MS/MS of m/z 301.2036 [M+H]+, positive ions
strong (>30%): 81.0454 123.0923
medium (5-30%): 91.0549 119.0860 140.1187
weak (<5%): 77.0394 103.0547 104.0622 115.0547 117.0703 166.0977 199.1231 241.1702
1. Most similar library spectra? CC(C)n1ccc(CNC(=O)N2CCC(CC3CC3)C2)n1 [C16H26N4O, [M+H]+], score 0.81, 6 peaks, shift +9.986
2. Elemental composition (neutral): C17H24N4O
3. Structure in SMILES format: CCc1ccccc1CNC(=O)NCc1ccn(C(C)C)n1
4. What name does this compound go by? 1-[(2-ethylphenyl)methyl]-3-{[1-(propan-2-yl)-1H-pyrazol-3-yl]methyl}urea
5. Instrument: Bruker timsTOF Pro 2
6. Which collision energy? 20/40/60 eV combined
